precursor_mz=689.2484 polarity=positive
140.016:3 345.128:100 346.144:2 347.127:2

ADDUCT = [2M+H]+
NEUTRAL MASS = 344.1195
FORMULA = C18H20N2O3S
SMILES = Cc1nc(C)c(C(=O)N2CCC(C(=O)O)(c3ccccc3)CC2)s1
INSTRUMENT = Bruker timsTOF Pro 2
COLLISION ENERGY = stepped 20/40/60 eV
CCS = 267.3
